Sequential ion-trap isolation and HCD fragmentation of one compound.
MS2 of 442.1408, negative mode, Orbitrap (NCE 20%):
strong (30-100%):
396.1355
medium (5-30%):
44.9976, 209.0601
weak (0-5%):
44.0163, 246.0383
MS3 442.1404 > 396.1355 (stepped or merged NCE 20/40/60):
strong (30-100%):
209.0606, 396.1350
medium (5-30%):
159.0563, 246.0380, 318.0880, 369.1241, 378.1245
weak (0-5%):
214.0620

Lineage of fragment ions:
C25H20N3O5- -(CH2O2)-> C24H18N3O3-
{"adduct": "[M+HCOO]-", "formula": "C24H19N3O3", "smiles": "Cn1nc(CNC(=O)c2ccccc2C(=O)c2ccccc2)c2ccccc2c1=O"}
